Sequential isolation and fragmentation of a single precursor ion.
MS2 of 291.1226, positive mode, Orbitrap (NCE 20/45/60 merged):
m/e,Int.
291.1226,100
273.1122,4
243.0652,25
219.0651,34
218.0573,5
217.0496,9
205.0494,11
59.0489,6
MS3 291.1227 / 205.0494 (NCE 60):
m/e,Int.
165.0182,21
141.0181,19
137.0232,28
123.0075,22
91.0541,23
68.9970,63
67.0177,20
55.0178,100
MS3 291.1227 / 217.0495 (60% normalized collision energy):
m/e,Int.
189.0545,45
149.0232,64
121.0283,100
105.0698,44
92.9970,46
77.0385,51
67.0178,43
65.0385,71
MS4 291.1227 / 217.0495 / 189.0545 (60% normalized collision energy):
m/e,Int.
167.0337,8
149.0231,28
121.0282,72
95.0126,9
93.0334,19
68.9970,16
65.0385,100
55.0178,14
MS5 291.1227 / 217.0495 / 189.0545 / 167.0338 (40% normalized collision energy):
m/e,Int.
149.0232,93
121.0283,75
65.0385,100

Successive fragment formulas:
C16H19O5+, minus C5H10O gives C11H9O4+
C16H19O5+, minus C4H10O gives C12H9O4+, minus CO gives C11H9O3+
Q: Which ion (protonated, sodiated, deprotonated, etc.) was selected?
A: [M+H]+
Q: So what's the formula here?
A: C16H18O5
Q: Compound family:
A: Organoheterocyclic compounds / Benzopyrans
Q: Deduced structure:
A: COc1c2c(cc3oc(C)cc(=O)c13)OC(C(C)(C)O)C2
Q: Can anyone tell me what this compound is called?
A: 5-O-Methylvisamminol
